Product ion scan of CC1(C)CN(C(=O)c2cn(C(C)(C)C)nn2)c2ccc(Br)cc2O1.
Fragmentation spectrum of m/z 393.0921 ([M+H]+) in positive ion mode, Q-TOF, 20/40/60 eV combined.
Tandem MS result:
132.0453	8
147.0578	10
176.0585	7
187.0510	8
189.0664	12
212.0953	15
213.1029	33
215.0825	22
230.1059	100
337.0305	98	C13H14BrN4O2+
393.0937	16	C17H22BrN4O2+
Ion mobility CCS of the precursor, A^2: 183.4
